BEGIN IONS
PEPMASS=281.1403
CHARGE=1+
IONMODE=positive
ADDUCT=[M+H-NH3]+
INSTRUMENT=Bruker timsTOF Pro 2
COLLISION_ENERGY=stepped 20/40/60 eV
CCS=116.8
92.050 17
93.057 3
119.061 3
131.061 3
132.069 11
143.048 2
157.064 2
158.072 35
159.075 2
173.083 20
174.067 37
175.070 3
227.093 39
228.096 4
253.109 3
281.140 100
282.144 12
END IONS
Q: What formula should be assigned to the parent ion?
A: C16H17N4O+
Q: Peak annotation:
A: 253.109 C14H13N4O+, 227.093 C12H11N4O+, 173.083 C9H9N4+, 132.069 C8H8N2+, 131.061 C8H7N2+
Q: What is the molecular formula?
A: C16H19N5O
Q: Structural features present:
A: primary amine, pyridine, imidazole
Q: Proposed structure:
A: NC1CCCC(c2nc(-c3cnc4ccc(C)cn34)no2)C1
